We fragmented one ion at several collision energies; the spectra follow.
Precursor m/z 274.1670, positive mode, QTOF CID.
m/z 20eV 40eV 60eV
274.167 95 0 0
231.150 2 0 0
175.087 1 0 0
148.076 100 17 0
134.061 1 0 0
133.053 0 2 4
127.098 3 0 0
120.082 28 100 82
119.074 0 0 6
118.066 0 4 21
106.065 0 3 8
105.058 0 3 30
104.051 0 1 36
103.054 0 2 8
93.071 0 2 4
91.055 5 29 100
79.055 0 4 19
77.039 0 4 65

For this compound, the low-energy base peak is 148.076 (C9H10NO+) and the high-energy base peak is 91.055 (C7H7+).
Question: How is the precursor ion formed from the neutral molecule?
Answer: [M+H]+
Question: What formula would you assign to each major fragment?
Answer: 148.076 C9H10NO+; 120.082 C8H10N+; 118.066 C8H8N+; 105.058 C7H7N+; 104.051 C7H6N+; 91.055 C7H7+; 79.055 C6H7+; 77.039 C6H5+
Question: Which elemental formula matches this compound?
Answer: C14H19N5O
Question: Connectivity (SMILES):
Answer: O=C(Cn1nnnc1C(C)(C)C)N(C)c1ccccc1
